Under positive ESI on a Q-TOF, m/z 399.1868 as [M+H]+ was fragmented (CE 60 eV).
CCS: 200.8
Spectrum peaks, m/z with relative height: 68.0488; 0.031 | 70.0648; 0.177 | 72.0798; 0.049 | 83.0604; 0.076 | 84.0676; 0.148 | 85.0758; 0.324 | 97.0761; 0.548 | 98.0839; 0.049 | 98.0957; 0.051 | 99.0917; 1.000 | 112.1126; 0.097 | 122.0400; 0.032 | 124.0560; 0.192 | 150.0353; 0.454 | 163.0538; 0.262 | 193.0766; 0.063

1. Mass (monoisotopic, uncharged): 398.1788
2. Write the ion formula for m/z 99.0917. C5H11N2+
3. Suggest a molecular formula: C18H27FN4O3S
4. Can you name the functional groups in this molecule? amide; tertiary amine; sulfonamide; benzene ring; piperazine; aryl fluoride
5. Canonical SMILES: O=C(CN1CCN(S(=O)(=O)N2CCCCCC2)CC1)Nc1cccc(F)c1
